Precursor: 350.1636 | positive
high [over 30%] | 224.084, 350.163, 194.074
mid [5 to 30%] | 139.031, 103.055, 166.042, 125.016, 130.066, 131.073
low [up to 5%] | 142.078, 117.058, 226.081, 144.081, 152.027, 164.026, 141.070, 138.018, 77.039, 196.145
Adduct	[M+H]+
Candidate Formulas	C18H24ClN3O2 (+1.8 ppm), C13H21F6N3O (-7.3 ppm), C19H27NOS2 (+8.4 ppm); 54 CHNOPSFCl formulas within 10 ppm
Formula	C18H24ClN3O2
Fragments	224.084 C12H15ClNO+; 194.074 C11H13ClN+; 166.042 C9H9ClN+; 139.031 C8H8Cl+; 103.055 C8H7+
Smiles	CC1COC(c2cccc(Cl)c2)CN1CCC(=O)N(C)CCC#N
Instrument	Bruker timsTOF Pro 2
Collision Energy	stepped 20/40/60 eV
Ccs	184.0
